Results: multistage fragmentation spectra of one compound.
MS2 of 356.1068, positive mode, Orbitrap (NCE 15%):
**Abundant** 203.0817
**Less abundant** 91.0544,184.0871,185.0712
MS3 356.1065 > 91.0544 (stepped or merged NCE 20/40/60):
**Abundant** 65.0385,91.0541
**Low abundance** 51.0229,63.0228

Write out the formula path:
C18H18N3O3S+ -(C11H11N3O3S)-> C7H7+
adduct	[M+H]+
formula	C18H17N3O3S
smiles	Cc1ccc(S(=O)(=O)NC(=O)c2ccn(Cc3ccccc3)n2)cc1
